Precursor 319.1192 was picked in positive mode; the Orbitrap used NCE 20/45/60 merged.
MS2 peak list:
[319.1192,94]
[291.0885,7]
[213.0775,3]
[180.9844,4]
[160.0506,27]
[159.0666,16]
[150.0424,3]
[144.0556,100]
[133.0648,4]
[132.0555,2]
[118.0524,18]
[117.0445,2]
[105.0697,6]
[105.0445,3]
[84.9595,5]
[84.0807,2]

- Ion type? [M+H]+
- Molecular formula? C18H14N4O2
- Proposed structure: c1ccc2c(c1)OCCC2c1nc(-c2ccc3nc[nH]c3c2)no1
